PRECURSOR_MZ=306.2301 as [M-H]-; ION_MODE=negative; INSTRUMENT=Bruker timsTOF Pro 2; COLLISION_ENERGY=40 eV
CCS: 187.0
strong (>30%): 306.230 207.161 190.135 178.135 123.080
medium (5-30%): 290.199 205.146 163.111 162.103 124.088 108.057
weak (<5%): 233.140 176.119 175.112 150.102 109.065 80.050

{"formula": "C16H29N5O", "fragments": "290.199 C15H24N5O-; 207.161 C11H19N4-; 190.135 C11H16N3-; 178.135 C10H16N3-; 162.103 C9H12N3-", "smiles": "C(c1n[nH]c(C(C)C)n1)C1CCN(C(=O)N(C)C(C)C)CC1", "name": "N-methyl-N-(propan-2-yl)-4-{[5-(propan-2-yl)-1H-1,2,4-triazol-3-yl]methyl}piperidine-1-carboxamide"}
